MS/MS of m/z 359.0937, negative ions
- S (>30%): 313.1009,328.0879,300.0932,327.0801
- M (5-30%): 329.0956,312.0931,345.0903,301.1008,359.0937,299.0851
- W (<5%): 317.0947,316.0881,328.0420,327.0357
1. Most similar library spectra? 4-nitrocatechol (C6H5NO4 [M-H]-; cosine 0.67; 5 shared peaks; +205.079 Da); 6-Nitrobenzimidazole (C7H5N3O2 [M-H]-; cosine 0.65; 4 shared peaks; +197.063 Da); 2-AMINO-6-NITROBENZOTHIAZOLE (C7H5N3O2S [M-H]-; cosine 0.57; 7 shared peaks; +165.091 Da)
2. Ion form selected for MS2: [M-H]-
3. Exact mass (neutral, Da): 360.1023
4. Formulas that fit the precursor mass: C15H21F5S2 (+1.4 ppm), C14H18ClFN4O4 (+2.5 ppm), C20H13FN4O2 (-3.5 ppm), C11H20F3N4O2PS (+3.6 ppm); 59 CHNOPSFCl formulas within 5 ppm
5. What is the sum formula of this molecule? C20H13FN4O2
6. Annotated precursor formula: C20H12FN4O2-
7. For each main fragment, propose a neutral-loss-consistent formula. 329.0956 C20H12FN3O-; 328.0879 C20H11FN3O-; 327.0801 C20H10FN3O-; 313.1009 C20H12FN3-; 312.0931 C20H11FN3-
8. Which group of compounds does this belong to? Organoheterocyclic compounds > Azoles > Imidazoles
9. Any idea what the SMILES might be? O=[N+]([O-])c1ccc(-c2nc(-c3ccc(F)cc3)c(-c3ccncc3)[nH]2)cc1
10. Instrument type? Orbitrap ID-X
11. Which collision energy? NCE 60%
